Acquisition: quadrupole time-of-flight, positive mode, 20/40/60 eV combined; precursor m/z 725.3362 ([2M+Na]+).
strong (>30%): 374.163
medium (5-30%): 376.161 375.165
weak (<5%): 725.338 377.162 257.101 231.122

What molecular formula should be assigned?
C16H25N5O2S
Annotation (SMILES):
Cn1ccnc(N2CCCC(NC(=O)NCC3CCCS3)C2)c1=O
